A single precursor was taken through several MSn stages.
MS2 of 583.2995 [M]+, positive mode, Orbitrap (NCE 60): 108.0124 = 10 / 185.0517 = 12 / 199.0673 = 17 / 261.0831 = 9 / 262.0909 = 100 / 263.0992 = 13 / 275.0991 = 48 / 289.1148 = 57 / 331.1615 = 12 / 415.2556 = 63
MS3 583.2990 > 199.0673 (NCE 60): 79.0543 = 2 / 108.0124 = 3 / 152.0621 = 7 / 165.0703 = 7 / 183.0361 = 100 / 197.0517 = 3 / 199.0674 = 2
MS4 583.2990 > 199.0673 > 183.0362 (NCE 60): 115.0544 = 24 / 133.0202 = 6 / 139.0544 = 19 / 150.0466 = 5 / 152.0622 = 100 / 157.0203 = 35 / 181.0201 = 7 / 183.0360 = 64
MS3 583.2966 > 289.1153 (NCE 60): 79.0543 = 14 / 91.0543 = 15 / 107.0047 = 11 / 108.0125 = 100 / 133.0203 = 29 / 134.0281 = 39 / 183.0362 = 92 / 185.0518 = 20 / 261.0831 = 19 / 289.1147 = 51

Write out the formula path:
C37H44O4P+ -(C24H32O4)-> C13H12P+ -(CH4)-> C12H8P+
C37H44O4P+ -(C17H26O4)-> C20H18P+
{"formula": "C37H44O4P+", "smiles": "COc1cc(C(=O)OCCCCCCCCCCC[P+](c2ccccc2)(c2ccccc2)c2ccccc2)ccc1O"}
